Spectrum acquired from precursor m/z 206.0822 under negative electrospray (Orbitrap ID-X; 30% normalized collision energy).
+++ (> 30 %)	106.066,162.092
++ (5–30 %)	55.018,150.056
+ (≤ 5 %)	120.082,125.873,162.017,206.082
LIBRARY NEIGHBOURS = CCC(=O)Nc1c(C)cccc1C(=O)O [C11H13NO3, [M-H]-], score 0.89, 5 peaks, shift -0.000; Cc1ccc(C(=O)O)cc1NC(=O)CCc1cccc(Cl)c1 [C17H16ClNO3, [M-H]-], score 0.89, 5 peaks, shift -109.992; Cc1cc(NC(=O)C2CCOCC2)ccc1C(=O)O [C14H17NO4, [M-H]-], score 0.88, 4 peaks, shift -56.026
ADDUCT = [M-H]-
CANDIDATE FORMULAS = C11H13NO3 (-0.3 ppm), C9H15F2NS (+0.7 ppm), C6H14ClN5O (+3.8 ppm), C5H14N5O2P (+4.7 ppm)
FORMULA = C11H13NO3
FRAGMENTS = 162.092 C10H12NO-, 150.056 C8H8NO2-, 106.066 C7H8N-, 55.018 C3H3O-
NEUTRAL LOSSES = CO2 (carbon dioxide) to 162.092
SMILES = CCC(=O)Nc1ccc(C)cc1C(=O)O
